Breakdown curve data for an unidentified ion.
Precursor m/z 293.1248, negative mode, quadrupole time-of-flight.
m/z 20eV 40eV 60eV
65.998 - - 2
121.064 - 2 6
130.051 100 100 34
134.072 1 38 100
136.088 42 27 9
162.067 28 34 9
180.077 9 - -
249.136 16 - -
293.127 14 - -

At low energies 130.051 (C5H8NO3-) dominates the spectrum; 134.072 (C7H8N3-) does so at high energies.
Give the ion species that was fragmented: [M-H]-. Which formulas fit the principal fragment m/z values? 249.136 C12H17N4O2-, 162.067 C8H8N3O-, 136.088 C7H10N3-, 134.072 C7H8N3-, 130.051 C5H8NO3-. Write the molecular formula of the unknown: C13H18N4O4. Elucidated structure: Cn1nc(C2CC2)nc1CC(=O)N1CCOCC1C(=O)O.
